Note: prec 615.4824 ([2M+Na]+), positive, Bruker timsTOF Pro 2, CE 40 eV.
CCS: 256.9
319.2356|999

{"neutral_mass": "296.2464", "formula": "C17H32N2O2", "fragments": "319.2356 C17H32N2NaO2+"}
